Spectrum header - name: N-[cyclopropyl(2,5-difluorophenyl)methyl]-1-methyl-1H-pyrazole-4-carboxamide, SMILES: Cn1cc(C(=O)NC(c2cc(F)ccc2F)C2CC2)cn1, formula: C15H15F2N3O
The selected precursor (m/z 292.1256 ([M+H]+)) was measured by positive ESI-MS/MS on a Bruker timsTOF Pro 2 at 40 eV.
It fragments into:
strong (>30%): 109.040 [C5H5N2O+] 127.036 [C7H5F2+] 167.067 [C10H9F2+]
medium (5-30%): 147.060 [C10H8F+] 152.043 [C9H6F2+] 165.051 [C10H7F2+]
weak (<5%): 139.035 [C8H5F2+] 146.052
